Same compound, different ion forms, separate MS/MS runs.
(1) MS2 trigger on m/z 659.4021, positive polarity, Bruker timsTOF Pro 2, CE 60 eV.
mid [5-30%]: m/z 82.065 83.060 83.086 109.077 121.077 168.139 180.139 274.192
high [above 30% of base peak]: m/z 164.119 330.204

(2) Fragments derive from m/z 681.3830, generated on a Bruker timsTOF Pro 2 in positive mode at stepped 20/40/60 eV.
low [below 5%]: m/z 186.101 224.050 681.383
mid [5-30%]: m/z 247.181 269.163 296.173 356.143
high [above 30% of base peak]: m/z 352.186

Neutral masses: 329.1974 from 659.4021 as [2M+H]+, 329.1969 from 681.3830 as [2M+Na]+.
1. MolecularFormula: C16H23N7O
2. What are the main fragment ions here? from the [2M+Na]+ precursor, 352.186 C16H23N7NaO+
3. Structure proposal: O=C(CC1CCCC1)N1CCCN(c2ccc3nnnn3n2)CC1
4. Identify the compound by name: 2-cyclopentyl-1-(4-{[1,2,3,4]tetrazolo[1,5-b]pyridazin-6-yl}-1,4-diazepan-1-yl)ethan-1-one
